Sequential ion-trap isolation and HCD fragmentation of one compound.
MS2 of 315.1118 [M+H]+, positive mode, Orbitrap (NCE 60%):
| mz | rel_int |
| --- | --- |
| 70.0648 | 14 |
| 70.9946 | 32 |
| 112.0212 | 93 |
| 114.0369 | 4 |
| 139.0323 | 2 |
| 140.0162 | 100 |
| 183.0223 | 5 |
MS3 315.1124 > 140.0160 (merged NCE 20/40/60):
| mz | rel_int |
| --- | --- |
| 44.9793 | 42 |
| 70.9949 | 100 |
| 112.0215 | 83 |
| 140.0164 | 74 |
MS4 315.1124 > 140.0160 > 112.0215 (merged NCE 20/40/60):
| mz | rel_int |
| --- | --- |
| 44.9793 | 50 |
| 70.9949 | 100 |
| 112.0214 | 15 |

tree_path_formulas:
C12H19N4O4S+ -(C6H13N3O3)-> C6H6NOS+ -(CO)-> C5H6NS+
- Which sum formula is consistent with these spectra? C12H18N4O4S
- Predicted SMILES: NC(=O)NCCCC(NC(=O)c1sc(C)nc1C)C(=O)O
